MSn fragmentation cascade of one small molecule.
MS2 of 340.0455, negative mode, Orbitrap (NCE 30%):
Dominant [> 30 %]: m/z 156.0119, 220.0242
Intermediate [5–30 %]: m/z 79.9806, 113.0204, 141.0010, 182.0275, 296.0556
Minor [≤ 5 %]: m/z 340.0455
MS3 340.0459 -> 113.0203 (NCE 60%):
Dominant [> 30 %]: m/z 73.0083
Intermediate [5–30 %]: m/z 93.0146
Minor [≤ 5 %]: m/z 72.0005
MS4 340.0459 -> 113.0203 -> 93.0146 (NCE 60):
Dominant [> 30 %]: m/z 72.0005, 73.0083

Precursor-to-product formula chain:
C15H12F2NO4S- -(C9H9NO4S)-> C6H3F2- -(FH)-> C6H2F-
adduct: [M-H]-
formula: C15H13F2NO4S
smiles: CC(NS(=O)(=O)c1cccc(C(=O)O)c1)c1cc(F)ccc1F
